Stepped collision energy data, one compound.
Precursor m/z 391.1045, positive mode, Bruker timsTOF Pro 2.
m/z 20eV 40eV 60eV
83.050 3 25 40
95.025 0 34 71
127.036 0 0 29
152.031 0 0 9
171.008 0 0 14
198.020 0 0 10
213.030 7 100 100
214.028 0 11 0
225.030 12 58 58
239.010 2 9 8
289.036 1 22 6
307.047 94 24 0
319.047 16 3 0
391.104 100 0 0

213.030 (C9H7F2N2S+) becomes the base peak at high energy, while 391.104 (C18H17F2N4O2S+) holds that role at low energy.
ADDUCT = [M+H]+
FRAGMENTS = 319.047 C14H9F2N4OS+, 307.047 C13H9F2N4OS+, 289.036 C13H7F2N4S+, 213.030 C9H7F2N2S+, 83.050 C5H7O+
FORMULA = C18H16F2N4O2S
SMILES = O=C(Nc1nc(-c2c(F)cccc2F)cs1)c1ccn(C2CCOCC2)n1
